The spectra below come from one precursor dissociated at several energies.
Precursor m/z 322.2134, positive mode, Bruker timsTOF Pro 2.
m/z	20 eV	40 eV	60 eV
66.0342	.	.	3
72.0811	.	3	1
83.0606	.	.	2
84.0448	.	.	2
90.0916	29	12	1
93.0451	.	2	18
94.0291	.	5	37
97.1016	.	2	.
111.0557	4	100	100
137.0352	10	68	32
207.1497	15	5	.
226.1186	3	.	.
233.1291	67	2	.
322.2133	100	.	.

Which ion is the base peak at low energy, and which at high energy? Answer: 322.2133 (C17H28N3O3+) and 111.0557 (C5H7N2O+), respectively.
ADDUCT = [M+H]+
FORMULA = C17H27N3O3
SMILES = CC(CO)CNC(=O)Nc1ncccc1OCC1CCCCC1
